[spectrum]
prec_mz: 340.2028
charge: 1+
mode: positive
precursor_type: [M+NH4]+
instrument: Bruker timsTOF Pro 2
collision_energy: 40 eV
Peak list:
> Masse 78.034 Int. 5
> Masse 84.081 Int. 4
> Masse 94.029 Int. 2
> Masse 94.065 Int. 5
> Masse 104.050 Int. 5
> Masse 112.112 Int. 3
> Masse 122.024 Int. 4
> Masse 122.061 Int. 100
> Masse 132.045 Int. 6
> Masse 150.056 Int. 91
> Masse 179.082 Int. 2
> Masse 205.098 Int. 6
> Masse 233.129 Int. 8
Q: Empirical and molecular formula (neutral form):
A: C20H22N2O2
Q: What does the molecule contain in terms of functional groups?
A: amide, benzene ring, piperidine
Q: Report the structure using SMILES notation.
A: NC(=O)C1CCCN(C(=O)C2CC2c2cccc3ccccc23)C1
